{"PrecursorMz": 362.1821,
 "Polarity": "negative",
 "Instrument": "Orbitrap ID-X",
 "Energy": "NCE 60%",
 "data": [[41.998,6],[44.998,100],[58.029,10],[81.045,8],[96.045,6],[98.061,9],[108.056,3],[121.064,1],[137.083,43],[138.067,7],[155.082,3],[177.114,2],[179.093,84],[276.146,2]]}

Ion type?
[M+HCOO]-
What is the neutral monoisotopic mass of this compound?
317.1852
What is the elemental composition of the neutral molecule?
C16H23N5O2
Ion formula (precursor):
C17H24N5O4-
Name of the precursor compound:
N-[(4,5-dicyclopropyl-4H-1,2,4-triazol-3-yl)methyl]-2-(6-oxopiperidin-2-yl)acetamide
Propose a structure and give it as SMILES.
O=C(CC1CCCC(=O)N1)NCc1nnc(C2CC2)n1C1CC1
